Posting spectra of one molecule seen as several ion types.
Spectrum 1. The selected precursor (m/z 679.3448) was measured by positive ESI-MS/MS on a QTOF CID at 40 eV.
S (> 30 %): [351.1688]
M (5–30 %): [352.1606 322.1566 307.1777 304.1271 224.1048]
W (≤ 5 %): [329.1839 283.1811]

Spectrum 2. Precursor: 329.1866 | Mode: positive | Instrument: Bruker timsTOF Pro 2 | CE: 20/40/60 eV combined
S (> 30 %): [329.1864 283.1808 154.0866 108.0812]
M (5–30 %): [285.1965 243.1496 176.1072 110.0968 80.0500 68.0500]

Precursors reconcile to 328.1778 from 679.3448 as [2M+Na]+, 328.1793 from 329.1866 as [M+H]+.
{"formula": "C19H24N2O3", "fragments": "from the [M+H]+ precursor, 285.1965 C18H25N2O+; 283.1808 C18H23N2O+; 154.0866 C8H12NO2+; 110.0968 C7H12N+; 108.0812 C7H10N+", "smiles": "O=C(O)C1CCC(C(=O)N2CCCCc3ccccc32)N1C1CC1", "name": "1-cyclopropyl-5-(2,3,4,5-tetrahydro-1H-1-benzazepine-1-carbonyl)pyrrolidine-2-carboxylic acid"}
